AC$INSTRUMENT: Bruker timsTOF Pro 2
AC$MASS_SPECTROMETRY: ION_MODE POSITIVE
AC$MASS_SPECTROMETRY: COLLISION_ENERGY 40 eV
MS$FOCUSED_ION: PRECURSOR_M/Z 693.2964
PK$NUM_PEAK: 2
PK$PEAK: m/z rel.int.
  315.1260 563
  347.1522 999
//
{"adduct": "[2M+H]+", "formula": "C17H19FN4O3"}
